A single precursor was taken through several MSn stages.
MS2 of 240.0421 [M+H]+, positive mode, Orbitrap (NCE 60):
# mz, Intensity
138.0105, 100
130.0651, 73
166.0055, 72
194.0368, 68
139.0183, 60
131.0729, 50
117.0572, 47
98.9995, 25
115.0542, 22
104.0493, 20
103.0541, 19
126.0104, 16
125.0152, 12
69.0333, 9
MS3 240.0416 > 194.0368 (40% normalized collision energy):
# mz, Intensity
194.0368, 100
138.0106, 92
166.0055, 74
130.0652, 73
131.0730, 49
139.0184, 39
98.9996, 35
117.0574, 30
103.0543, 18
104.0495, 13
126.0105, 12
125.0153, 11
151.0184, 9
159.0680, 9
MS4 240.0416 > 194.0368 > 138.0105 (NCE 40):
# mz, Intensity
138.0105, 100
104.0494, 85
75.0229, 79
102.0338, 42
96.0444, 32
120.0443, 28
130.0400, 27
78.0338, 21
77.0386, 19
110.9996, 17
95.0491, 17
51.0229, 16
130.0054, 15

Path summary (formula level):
C11H11ClNO3+ -(CH2O2)-> C10H9ClNO+ -(C3H4O)-> C7H5ClN+
Q: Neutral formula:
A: C11H10ClNO3
Q: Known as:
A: 2-CHLORO-5-(2-OXOPYRROLIDIN-1-YL)BENZOIC ACID
Q: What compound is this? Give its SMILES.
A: O=C(O)c1cc(N2CCCC2=O)ccc1Cl
